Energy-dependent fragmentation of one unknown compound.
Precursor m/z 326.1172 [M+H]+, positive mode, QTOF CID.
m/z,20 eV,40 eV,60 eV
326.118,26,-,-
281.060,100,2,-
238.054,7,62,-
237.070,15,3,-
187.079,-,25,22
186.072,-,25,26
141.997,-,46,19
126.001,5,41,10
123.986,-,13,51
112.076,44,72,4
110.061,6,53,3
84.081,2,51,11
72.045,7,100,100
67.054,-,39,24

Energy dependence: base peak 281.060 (C12H13N2O4S+) at low CE -> 72.045 (C3H6NO+) at high CE.
{"formula": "C14H19N3O4S", "smiles": "CN(C)C(=O)N1CCC(C(=O)Nc2cc(C(=O)O)cs2)CC1"}
